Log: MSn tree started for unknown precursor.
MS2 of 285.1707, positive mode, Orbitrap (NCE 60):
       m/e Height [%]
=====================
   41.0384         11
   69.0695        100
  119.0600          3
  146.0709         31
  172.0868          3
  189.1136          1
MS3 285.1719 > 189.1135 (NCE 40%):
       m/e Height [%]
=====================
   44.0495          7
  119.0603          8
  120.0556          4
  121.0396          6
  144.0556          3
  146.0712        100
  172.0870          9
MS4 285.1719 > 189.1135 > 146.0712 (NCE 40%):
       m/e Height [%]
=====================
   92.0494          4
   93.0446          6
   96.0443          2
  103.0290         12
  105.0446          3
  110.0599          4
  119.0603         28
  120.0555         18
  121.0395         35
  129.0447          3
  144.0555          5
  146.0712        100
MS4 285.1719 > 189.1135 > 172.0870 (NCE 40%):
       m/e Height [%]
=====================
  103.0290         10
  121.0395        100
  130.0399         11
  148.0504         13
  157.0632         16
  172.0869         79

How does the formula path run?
C16H21N4O+ -(C6H8O)-> C10H13N4+ -(C2H5N)-> C8H8N3+
C16H21N4O+ -(C6H8O)-> C10H13N4+ -(H3N)-> C10H10N3+
ADDUCT: [M+H]+
FORMULA: C16H20N4O
NAME: 6-(4-cyclopentanecarbonylpiperazin-1-yl)pyridine-2-carbonitrile
SMILES: N#Cc1cccc(N2CCN(C(=O)C3CCCC3)CC2)n1
